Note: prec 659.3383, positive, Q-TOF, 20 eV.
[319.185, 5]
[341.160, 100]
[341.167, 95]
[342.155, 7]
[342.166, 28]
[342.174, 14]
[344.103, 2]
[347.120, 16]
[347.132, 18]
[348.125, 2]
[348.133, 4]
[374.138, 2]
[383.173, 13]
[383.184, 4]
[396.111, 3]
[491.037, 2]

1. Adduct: [2M+Na]+
2. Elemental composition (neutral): C18H23FN2O2
3. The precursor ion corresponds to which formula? C36H46F2N4NaO4+
